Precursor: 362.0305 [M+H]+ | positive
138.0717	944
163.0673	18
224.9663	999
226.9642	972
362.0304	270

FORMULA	C16H13BrFN3O
SMILES	Cc1ccc(F)cc1NCc1nnc(-c2ccccc2Br)o1
INSTRUMENT	Bruker timsTOF Pro 2
COLLISION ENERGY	20 eV
CCS	171.4
